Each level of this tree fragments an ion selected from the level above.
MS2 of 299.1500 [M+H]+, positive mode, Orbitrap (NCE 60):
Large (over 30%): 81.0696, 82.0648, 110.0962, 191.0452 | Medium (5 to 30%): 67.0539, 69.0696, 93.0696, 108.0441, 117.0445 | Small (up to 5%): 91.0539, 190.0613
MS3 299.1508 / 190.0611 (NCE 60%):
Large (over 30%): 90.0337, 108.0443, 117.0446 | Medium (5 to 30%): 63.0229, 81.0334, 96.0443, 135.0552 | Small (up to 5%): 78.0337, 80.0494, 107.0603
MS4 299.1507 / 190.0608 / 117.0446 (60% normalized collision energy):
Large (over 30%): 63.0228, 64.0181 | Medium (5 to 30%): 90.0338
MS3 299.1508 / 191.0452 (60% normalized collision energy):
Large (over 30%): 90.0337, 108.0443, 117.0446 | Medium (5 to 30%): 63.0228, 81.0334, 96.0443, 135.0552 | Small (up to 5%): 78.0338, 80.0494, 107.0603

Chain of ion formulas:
C16H19N4O2+, minus C7H11N gives C9H8N3O2+, minus C2H3NO2 gives C7H5N2+
Formula	C16H18N4O2
Smiles	c1ccc(-c2nc(C(=O)NC34CCCC3NCC4)co2)nc1
